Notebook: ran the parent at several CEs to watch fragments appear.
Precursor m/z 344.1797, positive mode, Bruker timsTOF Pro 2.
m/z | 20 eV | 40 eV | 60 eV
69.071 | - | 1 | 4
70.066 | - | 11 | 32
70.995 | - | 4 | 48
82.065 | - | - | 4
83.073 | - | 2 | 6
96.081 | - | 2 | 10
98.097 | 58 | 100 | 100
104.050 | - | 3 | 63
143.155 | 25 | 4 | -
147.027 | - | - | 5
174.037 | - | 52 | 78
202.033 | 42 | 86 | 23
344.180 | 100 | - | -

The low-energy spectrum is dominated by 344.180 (C19H26N3OS+), the high-energy spectrum by 98.097 (C6H12N+).
- How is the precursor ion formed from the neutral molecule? [M+H]+
- Which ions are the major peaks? 202.033 C11H8NOS+, 174.037 C10H8NS+, 143.155 C8H19N2+, 98.097 C6H12N+, 70.066 C4H8N+
- Which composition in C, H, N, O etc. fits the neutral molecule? C19H25N3OS
- Compound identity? N-ethyl-N-(1-methylpiperidin-4-yl)-2-(2-phenyl-1,3-thiazol-4-yl)acetamide
- Structure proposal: CCN(C(=O)Cc1csc(-c2ccccc2)n1)C1CCN(C)CC1
